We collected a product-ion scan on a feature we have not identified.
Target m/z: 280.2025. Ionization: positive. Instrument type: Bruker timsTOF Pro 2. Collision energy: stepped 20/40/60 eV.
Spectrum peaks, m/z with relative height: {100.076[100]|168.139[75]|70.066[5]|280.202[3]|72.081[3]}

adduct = [M+H]+
precursor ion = C15H26N3O2+
formula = C15H25N3O2
rdbe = 5
groups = tertiary amine; morpholine
smiles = CC(C)c1nnc(CN2CCOCC2CC2CCC2)o1
